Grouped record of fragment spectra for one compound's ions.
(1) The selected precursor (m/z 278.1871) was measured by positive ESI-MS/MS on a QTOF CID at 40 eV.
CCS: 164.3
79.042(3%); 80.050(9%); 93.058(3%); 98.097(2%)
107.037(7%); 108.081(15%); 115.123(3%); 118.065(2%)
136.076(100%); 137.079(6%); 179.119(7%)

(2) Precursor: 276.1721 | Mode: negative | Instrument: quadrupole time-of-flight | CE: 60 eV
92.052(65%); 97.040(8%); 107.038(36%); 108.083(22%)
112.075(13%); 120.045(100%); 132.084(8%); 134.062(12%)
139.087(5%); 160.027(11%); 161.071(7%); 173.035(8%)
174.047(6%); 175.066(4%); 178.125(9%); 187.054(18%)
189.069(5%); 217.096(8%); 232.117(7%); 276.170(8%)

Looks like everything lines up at 277.1798 from 278.1871 as [M+H]+, 277.1794 from 276.1721 as [M-H]- neutral.
{"formula": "C15H23N3O2", "fragments": "from the [M-H]- precursor, 120.045 C7H6NO-, 112.075 C6H10NO-, 108.083 C7H10N-, 107.038 C6H5NO-, 92.052 C6H6N-", "smiles": "CCCc1[nH]ccc1C(=O)N1CCNC(=O)C1C(C)C", "name": "3-(propan-2-yl)-4-(2-propyl-1H-pyrrole-3-carbonyl)piperazin-2-one"}
